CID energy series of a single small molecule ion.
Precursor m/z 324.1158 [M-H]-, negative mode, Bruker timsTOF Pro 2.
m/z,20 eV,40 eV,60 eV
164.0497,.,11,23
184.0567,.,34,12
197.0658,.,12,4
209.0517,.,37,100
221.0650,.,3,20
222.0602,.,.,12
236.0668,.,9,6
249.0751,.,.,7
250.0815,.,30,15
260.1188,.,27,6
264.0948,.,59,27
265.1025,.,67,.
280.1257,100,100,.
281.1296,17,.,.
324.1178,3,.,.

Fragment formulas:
280.1257 C17H15FN3-; 264.0948 C16H11FN3-; 260.1188 C17H14N3-; 250.0815 C15H9FN3-; 184.0567 C12H7FN-; 164.0497 C12H6N-
Based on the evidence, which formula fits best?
C18H16FN3O2
Translate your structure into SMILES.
CCc1nn(C)cc1C=Cc1cc(C(=O)O)c2ccc(F)cc2n1
